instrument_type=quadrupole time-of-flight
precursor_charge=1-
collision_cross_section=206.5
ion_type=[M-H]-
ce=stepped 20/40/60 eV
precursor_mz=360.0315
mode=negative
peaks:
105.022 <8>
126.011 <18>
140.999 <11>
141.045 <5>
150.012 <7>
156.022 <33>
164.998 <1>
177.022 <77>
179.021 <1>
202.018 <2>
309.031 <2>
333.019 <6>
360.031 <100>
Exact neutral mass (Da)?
361.0385
Which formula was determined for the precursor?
C17H12Cl2N3O2-
Fragment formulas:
177.022 C9H6ClN2-, 156.022 C7H7ClNO-, 126.011 C6H5ClN-
Formula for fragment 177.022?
C9H6ClN2-
The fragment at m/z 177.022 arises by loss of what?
C8H6ClNO2
Give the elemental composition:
C17H13Cl2N3O2
Equivalents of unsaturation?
12
Which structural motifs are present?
amide; methoxy; benzene ring; pyrazole; aryl chloride
Report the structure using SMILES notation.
COc1ccc(Cl)c(NC(=O)c2cnn(-c3cccc(Cl)c3)c2)c1
Common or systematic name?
N-(2-chloro-5-methoxyphenyl)-1-(3-chlorophenyl)-1H-pyrazole-4-carboxamide
